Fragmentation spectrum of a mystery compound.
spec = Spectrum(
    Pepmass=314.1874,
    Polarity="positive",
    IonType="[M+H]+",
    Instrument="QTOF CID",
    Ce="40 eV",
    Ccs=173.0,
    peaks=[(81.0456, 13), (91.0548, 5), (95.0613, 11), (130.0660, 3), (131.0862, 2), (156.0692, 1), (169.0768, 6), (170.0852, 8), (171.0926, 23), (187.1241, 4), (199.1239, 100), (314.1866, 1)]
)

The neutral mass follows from [M+H]+ as 314.1874 - 1.0073 = 313.1801 Da.
Candidate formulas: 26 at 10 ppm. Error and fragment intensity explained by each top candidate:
C9H25FN7O2P +3.1 ppm, 78%
C18H23N3O2 +3.5 ppm, 100%
C8H21F2N9O2 +4.8 ppm, 83%
C10H27N5O4S +5.6 ppm, 78%
C11H20FN9O +8.4 ppm, 84%
Consensus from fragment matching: C18H23N3O2 (+3.5 ppm error, RDBE 9).
Interpreting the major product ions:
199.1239 C13H15N2+, loss of C5H9NO2
187.1241 C12H15N2+, loss of C6H9NO2
95.0613 C5H7N2+, loss of C13H17NO2
91.0548 C7H7+, loss of C11H17N3O2; benzyl/tropylium
81.0456 C4H5N2+, loss of C14H19NO2
Substructures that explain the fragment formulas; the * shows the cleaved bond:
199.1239 *Cc1nccn1CCCc1ccccc1
187.1241 *c1nccn1CCCc1ccccc1
91.0548 *Cc1ccccc1
The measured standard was N-{[1-(3-phenylpropyl)-1H-imidazol-2-yl]methyl}oxolane-2-carboxamide (C18H23N3O2), SMILES O=C(NCc1nccn1CCCc1ccccc1)C1CCCO1.
